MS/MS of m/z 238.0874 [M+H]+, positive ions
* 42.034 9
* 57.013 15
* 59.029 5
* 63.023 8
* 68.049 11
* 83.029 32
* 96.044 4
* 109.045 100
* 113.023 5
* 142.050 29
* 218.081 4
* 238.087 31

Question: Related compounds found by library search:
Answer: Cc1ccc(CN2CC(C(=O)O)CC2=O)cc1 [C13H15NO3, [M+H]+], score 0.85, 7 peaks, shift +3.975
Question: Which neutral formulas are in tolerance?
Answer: C12H12FNO3 (0.0 ppm), C7H13ClFN5O (+3.6 ppm), C9H13F2NO4 (-4.8 ppm); 8 CHNOPSFCl formulas within 5 ppm
Question: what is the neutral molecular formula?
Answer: C12H12FNO3
Question: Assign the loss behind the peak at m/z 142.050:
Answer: C6H5F
Question: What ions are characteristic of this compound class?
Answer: 109.045 = fluorobenzyl
Question: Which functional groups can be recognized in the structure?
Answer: carboxylic acid; lactam; benzene ring; aryl fluoride
Question: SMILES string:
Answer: OC(=O)C1CC(=O)N(Cc2ccccc2F)C1
Question: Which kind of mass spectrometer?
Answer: Orbitrap ID-X, MSn scans merged into one pseudo-MS2
Question: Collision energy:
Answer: stepped or merged NCE 15/20/30/40/60
